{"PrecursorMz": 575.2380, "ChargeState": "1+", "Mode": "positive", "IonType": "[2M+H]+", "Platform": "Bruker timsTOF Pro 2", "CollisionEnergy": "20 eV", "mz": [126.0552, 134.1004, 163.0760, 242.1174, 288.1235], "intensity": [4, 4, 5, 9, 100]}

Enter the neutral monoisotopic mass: 287.1158. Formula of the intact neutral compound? C16H17NO4. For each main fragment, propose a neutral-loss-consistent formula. 288.1235 C16H18NO4+, 242.1174 C15H16NO2+, 163.0760 C10H11O2+, 126.0552 C6H8NO2+. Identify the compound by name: 2-[(5-methylfuran-3-yl)formamido]-2-phenylbutanoic acid. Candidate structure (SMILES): CCC(NC(=O)c1coc(C)c1)(C(=O)O)c1ccccc1.
